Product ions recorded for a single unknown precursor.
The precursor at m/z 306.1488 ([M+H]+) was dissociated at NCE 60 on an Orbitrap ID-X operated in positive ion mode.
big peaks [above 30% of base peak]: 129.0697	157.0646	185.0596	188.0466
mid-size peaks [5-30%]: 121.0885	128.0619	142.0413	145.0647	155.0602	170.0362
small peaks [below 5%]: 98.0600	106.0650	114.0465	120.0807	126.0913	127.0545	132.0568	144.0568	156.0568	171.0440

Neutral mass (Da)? 305.1416. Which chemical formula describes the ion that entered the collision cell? C20H20NO2+. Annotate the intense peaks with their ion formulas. 185.0596 C12H9O2+; 170.0362 C11H6O2+; 157.0646 C11H9O+; 129.0697 C10H9+; 121.0885 C8H11N+. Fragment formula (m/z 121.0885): C8H11N+. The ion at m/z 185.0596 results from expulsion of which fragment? C8H11N. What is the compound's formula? C20H19NO2. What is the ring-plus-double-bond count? 12. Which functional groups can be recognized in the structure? amide, methoxy, benzene ring. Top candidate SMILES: COc1c(C(=O)Nc2ccc(C)cc2C)ccc2ccccc12. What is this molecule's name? N-(2,4-dimethylphenyl)-1-methoxy-2-naphthamide.
